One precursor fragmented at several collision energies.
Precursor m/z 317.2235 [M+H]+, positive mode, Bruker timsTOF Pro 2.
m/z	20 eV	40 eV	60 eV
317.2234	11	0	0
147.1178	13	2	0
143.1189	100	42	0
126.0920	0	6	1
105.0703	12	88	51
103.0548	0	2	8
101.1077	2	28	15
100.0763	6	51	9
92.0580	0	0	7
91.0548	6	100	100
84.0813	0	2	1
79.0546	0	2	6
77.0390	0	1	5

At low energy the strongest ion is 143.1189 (C7H15N2O+), but at high energy 91.0548 (C7H7+) outgrows it.
FORMULA: C19H28N2O2
SMILES: N1(C(C)=O)CCCN(C(=O)C(c2ccccc2)C(C)CC)CC1
